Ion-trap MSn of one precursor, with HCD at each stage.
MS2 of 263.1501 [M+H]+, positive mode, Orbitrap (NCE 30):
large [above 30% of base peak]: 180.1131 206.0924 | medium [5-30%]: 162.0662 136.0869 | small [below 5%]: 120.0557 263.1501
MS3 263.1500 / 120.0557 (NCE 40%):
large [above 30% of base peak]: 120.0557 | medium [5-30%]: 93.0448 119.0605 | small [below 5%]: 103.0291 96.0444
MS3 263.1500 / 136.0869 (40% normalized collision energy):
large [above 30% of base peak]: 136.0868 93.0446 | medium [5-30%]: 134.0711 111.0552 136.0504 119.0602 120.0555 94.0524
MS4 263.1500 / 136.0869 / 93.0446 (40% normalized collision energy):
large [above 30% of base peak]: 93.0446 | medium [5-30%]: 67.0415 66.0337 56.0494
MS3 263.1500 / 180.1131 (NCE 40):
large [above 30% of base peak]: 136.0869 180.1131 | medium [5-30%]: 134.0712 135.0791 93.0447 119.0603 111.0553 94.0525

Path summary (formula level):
C13H19N4O2+, minus C7H13NO2 gives C6H6N3+
C13H19N4O2+, minus C6H9NO2 gives C7H10N3+, minus C2H5N gives C5H5N2+
C13H19N4O2+, minus C4H5NO gives C9H14N3O+
From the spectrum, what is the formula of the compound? C13H18N4O2. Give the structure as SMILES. c1(NC(=O)NC2CC2)cccnc1N1CCOCC1.
